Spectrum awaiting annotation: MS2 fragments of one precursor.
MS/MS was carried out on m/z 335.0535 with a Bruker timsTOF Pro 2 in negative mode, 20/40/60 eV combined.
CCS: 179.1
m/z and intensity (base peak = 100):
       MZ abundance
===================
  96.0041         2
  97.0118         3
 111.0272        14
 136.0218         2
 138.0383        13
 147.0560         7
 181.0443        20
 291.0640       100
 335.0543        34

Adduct [M-H]- -> M = 335.0535 + 1.0073 = 336.0608 Da
Of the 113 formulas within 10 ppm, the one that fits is C15H16N2O3S2 (+1.6 ppm, RDBE 9).
Identify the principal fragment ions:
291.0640 C14H15N2OS2-, loss of carbon dioxide (CO2)
181.0443 C8H9N2OS-, loss of C7H6O2S
138.0383 C7H8NS-, loss of C8H7NO3S
111.0272 C6H7S-, loss of C9H8N2O3S
Annotation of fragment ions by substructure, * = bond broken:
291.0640 *C1CCC(=O)N(CCc2cccs2)C1c1cscn1
181.0443 *C1CCC(=O)N(*)C1c1cscn1
111.0272 *CCc1cccs1
Everything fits 6-oxo-2-(1,3-thiazol-4-yl)-1-[2-(thiophen-2-yl)ethyl]piperidine-3-carboxylic acid, C15H16N2O3S2, SMILES O=C(O)C1CCC(=O)N(CCc2cccs2)C1c1cscn1.
